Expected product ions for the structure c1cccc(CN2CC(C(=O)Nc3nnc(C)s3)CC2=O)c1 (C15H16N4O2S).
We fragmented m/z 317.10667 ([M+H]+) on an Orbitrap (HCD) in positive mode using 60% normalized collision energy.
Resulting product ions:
(55.01759, 2%) <C3H3O+>
(91.05385, 100%) <C7H7+>
(116.02737, 22%) <C3H6N3S+>
(170.03822, 10%) <C6H8N3OS+>
(198.03314, 2%) <C7H8N3O2S+>
